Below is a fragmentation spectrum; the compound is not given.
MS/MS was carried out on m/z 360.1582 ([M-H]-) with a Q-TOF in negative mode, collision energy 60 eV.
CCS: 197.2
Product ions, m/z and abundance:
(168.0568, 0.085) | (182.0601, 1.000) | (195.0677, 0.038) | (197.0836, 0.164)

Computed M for [M-H]-: 360.1582 + 1.0073 = 361.1655
Of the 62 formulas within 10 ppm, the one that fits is C19H19N7O (+1.0 ppm, RDBE 14).
Assigned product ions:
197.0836 C11H9N4-, loss of C8H9N3O
195.0677 C11H7N4-, loss of C8H11N3O
168.0568 C10H6N3-, loss of C9H12N4O
Parts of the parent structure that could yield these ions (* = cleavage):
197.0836 *c1n[nH]c2c1c(-c1ccccc1)nn2C
195.0677 *c1n[nH]c2c1c(-c1ccccc1)nn2C
The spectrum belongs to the C19H19N7O compound O=C(Nc1n[nH]c2c1c(-c1ccccc1)nn2C)C1CC1c1cncn1C.
